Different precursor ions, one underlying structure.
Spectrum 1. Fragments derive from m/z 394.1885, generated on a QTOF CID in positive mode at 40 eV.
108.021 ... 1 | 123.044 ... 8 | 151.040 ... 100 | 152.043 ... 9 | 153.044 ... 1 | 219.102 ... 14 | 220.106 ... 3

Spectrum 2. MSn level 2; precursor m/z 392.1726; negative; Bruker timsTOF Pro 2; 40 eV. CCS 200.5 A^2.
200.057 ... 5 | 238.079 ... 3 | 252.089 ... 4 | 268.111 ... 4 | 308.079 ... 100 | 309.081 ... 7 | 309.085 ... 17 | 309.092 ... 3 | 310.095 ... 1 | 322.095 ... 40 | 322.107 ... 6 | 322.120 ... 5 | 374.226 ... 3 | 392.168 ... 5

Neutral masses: 393.1812 from 394.1885 as [M+H]+; 393.1799 from 392.1726 as [M-H]-.
1. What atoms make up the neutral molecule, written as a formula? C21H23N5O3
2. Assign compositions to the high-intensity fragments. from the [M+H]+ precursor, 219.102 C13H15O3+; 151.040 C8H7O3+; 123.044 C7H7O2+
3. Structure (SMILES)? COc1ccc(C(=O)Nc2ccnn2-c2ccc(C)nn2)cc1OC1CCCC1
